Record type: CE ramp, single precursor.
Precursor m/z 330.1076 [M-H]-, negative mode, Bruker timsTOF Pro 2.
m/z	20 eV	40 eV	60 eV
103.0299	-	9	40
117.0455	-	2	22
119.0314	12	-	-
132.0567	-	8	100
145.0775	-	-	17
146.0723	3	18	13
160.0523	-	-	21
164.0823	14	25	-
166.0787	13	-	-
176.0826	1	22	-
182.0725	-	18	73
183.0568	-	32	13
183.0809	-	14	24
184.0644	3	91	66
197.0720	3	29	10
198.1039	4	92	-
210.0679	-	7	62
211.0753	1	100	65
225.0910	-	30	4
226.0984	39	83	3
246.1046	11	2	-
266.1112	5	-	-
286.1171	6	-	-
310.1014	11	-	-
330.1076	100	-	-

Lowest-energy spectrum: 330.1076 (C14H15F3N3O3-) on top. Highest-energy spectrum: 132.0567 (C7H6N3-) on top.
{"fragments": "310.1014 C14H14F2N3O3-, 246.1046 C13H13FN3O-, 226.0984 C13H12N3O-, 198.1039 C12H12N3-, 197.0720 C12H9N2O-, 184.0644 C11H8N2O-, 183.0568 C11H7N2O-, 182.0725 C11H8N3-", "formula": "C14H16F3N3O3", "smiles": "CN(C)c1ccc(C(=O)N2CC(C(=O)O)C(C(F)(F)F)C2)cn1"}
